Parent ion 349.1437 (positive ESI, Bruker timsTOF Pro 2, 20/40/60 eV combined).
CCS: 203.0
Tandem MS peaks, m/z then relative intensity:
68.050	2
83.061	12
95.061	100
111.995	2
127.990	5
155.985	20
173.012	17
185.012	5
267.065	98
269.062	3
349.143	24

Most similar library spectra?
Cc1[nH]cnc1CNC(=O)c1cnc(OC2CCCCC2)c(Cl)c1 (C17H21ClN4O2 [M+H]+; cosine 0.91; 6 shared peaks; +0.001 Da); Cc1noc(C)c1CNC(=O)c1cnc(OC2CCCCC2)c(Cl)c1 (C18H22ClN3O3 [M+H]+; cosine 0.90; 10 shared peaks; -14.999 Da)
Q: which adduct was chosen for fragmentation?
[M+H]+
Formula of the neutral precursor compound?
C17H21ClN4O2
Which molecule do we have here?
5-chloro-6-(cyclohexyloxy)-N-[(3-methyl-1H-pyrazol-4-yl)methyl]pyridine-3-carboxamide
Deduced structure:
Cc1[nH]ncc1CNC(=O)c1cnc(OC2CCCCC2)c(Cl)c1
